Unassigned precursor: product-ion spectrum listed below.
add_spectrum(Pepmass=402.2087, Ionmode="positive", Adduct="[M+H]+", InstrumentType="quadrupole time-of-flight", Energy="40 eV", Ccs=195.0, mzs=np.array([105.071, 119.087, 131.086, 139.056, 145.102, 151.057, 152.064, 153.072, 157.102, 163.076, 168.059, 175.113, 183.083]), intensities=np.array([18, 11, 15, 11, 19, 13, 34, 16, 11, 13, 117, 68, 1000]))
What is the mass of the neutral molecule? 401.2002. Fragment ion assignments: 183.083 C10H12FO2+, 168.059 C9H9FO2+, 152.064 C9H9FO+. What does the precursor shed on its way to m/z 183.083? C13H17NO2. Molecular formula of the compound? C23H28FNO4. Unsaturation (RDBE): 10. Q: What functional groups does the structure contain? amide, methoxy, benzene ring, aryl fluoride. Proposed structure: COc1cc(F)c(C(C)NC(=O)C2(c3ccc(C)cc3)CCOCC2)cc1OC. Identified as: N-[1-(2-fluoro-4,5-dimethoxyphenyl)ethyl]-4-(4-methylphenyl)oxane-4-carboxamide.
